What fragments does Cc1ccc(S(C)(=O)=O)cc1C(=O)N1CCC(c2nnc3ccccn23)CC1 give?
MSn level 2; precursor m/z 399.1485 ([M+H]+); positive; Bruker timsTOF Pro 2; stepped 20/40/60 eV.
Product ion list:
Dominant: 197.028 [C9H9O3S+], 399.150 [C20H23N4O3S+]
Intermediate: 107.050, 169.033 [C8H9O2S+]
CCS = 187.7
